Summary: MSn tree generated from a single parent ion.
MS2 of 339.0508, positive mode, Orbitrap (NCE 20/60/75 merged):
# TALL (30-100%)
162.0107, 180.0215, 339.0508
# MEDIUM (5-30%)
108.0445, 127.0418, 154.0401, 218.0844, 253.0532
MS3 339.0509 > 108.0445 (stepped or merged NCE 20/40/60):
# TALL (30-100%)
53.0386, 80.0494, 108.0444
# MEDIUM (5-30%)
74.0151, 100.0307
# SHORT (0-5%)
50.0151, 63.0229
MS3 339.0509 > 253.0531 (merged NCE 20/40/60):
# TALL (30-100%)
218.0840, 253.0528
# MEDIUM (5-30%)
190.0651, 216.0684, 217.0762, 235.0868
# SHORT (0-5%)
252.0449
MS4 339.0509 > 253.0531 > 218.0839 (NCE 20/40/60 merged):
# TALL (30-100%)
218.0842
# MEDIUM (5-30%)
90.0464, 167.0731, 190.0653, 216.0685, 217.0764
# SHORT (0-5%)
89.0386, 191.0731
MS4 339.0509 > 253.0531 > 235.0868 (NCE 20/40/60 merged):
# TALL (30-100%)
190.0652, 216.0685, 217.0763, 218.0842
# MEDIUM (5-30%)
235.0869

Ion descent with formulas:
C16H11ClF3N2O+ -(C10H5ClF3N)-> C6H6NO+
C16H11ClF3N2O+ -(CHF3O)-> C15H10ClN2+ -(Cl)-> C15H10N2+
1. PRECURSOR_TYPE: [M+H]+
2. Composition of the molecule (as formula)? C16H10ClF3N2O
3. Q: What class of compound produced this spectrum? Aminoquinolines and derivatives
4. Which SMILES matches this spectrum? FC(F)(F)Oc1ccc(Nc2ccc3cccc(Cl)c3n2)cc1
